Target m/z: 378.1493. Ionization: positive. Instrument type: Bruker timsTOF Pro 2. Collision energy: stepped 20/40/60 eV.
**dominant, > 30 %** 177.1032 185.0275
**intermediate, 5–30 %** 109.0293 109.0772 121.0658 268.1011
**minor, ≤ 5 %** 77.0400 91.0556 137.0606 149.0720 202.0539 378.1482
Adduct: [M+H]+
Formula: C18H23N3O4S
Rdbe: 9
Smiles: CCOc1ccc(S(=O)(=O)NC2(c3noc(C4CC4)n3)CCCC2)cc1
Name: N-[1-(5-cyclopropyl-1,2,4-oxadiazol-3-yl)cyclopentyl]-4-ethoxybenzene-1-sulfonamide
